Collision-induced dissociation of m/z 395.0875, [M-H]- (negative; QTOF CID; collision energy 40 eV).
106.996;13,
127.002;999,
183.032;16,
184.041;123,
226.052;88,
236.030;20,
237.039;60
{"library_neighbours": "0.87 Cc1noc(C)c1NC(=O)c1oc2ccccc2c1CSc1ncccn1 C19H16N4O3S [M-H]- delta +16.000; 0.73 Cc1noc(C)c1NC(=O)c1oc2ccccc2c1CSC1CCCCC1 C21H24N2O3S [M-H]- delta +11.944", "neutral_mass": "396.0944", "formula": "C21H17FN2O3S", "precursor_ion": "C21H16FN2O3S-", "fragments": "226.052 C13H8NO3-, 127.002 C6H4FS-", "smiles": "Cc1noc(C)c1NC(=O)c1oc2ccccc2c1CSc1ccccc1F"}
